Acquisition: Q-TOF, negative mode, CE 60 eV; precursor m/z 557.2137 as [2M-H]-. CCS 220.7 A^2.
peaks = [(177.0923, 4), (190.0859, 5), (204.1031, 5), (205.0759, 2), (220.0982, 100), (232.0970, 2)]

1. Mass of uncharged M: 279.1107
2. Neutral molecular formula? C14H17NO5
3. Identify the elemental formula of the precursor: C28H33N2O10-
4. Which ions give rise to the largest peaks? 220.0982 C12H14NO3-, 204.1031 C12H14NO2-, 190.0859 C11H12NO2-
5. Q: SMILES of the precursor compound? Cc1cc(OCC(=O)O)ccc1NC(=O)C1CCCO1
